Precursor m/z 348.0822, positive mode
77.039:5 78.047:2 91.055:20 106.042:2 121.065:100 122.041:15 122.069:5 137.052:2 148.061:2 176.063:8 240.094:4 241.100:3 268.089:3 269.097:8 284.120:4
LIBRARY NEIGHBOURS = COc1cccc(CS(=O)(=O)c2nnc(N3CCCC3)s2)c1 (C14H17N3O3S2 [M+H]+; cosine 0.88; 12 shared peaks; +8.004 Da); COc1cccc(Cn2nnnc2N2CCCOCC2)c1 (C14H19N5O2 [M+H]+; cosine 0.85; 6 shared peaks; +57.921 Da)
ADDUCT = [M+H]+
FORMULA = C16H14FN3O3S
FRAGMENTS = 91.055 C7H7+
GROUPS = sulfone, methoxy, benzene ring, aryl fluoride
SMILES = COc1cccc(CS(=O)(=O)c2nnc(-c3ccccc3F)[nH]2)c1
INSTRUMENT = Bruker timsTOF Pro 2
COLLISION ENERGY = 40 eV
CCS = 171.7
